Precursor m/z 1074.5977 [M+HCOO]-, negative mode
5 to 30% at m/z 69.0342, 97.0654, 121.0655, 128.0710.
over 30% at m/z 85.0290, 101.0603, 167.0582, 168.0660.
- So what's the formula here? C56H87NO16
- formula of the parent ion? C57H88NO18-
- Exercise: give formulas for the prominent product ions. 101.0603 C5H9O2-; 85.0290 C4H5O2-; 69.0342 C4H5O-
- Which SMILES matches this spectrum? COC1CC2CCC(C)C(O)(O2)C(=O)C(=O)N2CCCCC2C(=O)OC(C(C)CC2CCC(OC(=O)C(C)(CO)CO)C(OC)C2)CC(=O)C(C)C=C(C)C(O)C(OC)C(=O)C(C)CC(C)C=CC=CC=C1C
- Assigned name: Temsirolimus
- Which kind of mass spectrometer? Orbitrap ID-X
- CE: NCE 60
